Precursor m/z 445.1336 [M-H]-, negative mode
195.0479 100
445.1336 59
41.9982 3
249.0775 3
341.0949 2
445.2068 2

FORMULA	C24H22N4O3S
PRECURSOR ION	C24H21N4O3S-
RDBE	16
SMILES	c1(-c2cccnc2)noc(Cc2ccccc2NS(=O)(=O)c2ccc3c(c2)CCCC3)n1
INSTRUMENT	Orbitrap ID-X
COLLISION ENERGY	NCE 20
